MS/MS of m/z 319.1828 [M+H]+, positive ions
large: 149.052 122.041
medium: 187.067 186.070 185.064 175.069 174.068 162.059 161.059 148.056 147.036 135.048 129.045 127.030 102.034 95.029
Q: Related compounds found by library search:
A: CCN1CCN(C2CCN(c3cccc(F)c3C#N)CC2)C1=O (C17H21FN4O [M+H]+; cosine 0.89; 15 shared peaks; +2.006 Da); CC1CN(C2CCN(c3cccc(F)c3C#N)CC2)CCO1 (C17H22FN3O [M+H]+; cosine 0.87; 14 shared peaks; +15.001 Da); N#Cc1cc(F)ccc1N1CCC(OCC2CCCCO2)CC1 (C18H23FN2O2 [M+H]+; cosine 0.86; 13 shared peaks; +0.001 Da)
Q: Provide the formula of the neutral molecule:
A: C18H23FN2O2
Q: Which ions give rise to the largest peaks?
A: 185.064 C12H8FN+, 149.052 C8H6FN2+, 147.036 C8H4FN2+, 122.041 C7H5FN+, 102.034 C7H4N+
Q: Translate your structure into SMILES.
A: c1(N2CCC(OCC3CCCCO3)CC2)cccc(F)c1C#N
Q: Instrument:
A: Bruker timsTOF Pro 2
Q: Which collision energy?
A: 60 eV
Q: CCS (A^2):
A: 168.5
